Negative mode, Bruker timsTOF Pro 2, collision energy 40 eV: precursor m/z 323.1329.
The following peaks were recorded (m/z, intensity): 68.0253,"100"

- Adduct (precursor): [M-H]-
- Formula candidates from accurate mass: C17H22ClFN2O (-0.9 ppm), C15H18F2N4O2 (+1.2 ppm), C12H19F3N4O3 (-2.3 ppm), C10H19ClF2N8 (+3.9 ppm), C18H25FS2 (+6.2 ppm); 45 CHNOPSFCl formulas within 10 ppm
- Which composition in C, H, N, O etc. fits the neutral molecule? C15H18F2N4O2
- Product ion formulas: 68.0253 C2H2N3-
- Anyone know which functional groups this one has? amide, benzene ring
- Report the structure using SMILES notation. CC(Cn1cncn1)NC(=O)CCc1ccc(OC(F)F)cc1
